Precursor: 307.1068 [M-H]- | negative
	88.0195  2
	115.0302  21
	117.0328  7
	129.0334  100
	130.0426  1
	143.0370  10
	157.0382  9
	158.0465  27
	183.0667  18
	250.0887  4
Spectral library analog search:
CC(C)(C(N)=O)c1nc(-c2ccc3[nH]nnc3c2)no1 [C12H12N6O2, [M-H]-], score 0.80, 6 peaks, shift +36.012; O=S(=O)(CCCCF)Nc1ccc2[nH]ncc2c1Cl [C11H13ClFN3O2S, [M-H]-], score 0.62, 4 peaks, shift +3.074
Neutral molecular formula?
C14H12N8O
Fragment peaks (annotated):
158.0465 C7H4N5-
Identify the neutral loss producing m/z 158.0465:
C7H7N3O
Putative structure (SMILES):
c1cc2[nH]nnc2cc1-c1noc(C2CCCc3[nH]nnc32)n1
What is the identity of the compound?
5-[5-(4,5,6,7-tetrahydro-1H-1,2,3-benzotriazol-4-yl)-1,2,4-oxadiazol-3-yl]-1H-1,2,3-benzotriazole
MS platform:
Bruker timsTOF Pro 2
Collision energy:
40 eV
CCS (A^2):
180.6
